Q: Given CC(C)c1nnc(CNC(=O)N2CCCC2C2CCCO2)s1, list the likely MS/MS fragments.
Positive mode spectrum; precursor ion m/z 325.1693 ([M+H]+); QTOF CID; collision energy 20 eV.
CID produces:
325.170 18 C15H25N4O2S+
184.054 22 C7H10N3OS+
168.102 31 C9H14NO2+
142.123 100 C8H16NO+
140.107 18 C8H14NO+
124.112 2 C8H14N+
